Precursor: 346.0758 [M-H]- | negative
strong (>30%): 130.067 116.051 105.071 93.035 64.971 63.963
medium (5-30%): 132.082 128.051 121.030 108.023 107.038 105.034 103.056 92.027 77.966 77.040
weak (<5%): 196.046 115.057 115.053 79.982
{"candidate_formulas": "C17H17NO5S (+1.0 ppm), C18H19ClNO2P (-3.2 ppm), C14H19Cl2N3O3 (+7.9 ppm); 85 CHNOPSFCl formulas within 10 ppm", "formula": "C17H17NO5S", "fragments": "130.067 C9H8N-, 121.030 C7H5O2-, 116.051 C8H6N-, 105.071 C8H9-, 103.056 C8H7-, 93.035 C6H5O-, 64.971 HO2S-, 63.963 O2S-", "name": "3-[({bicyclo[4.2.0]octa-1,3,5-trien-7-yl}methyl)sulfamoyl]-4-methoxybenzoic acid", "smiles": "COc1ccc(C(=O)O)cc1S(=O)(=O)NCC1Cc2ccccc21", "instrument": "Bruker timsTOF Pro 2", "collision_energy": "60 eV", "ccs": "185.7"}
